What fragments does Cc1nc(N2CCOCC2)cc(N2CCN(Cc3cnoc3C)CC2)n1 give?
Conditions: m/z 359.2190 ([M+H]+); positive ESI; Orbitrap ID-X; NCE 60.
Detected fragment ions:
mass;norm. int. (%);ion
43.0177;5;C2H3O+
54.0336;31;C3H4N+
70.0648;7;C4H8N+
88.0753;5;C4H10NO+
93.0444;4;C5H5N2+
96.0440;15;C5H6NO+
136.0866;7;C7H10N3+
137.0706;9;C7H9N2O+
150.0897;5;C7H10N4+
163.0975;11;C8H11N4+
177.1133;12;C9H13N4+
179.1052;4;C9H13N3O+
180.1130;6;C9H14N3O+
195.1237;20;C9H15N4O+
207.1238;33;C10H15N4O+
208.1316;5;C10H16N4O+
221.1394;100;C11H17N4O+
247.1550;15;C13H19N4O+
262.1658;5;C13H20N5O+
264.1814;12;C13H22N5O+
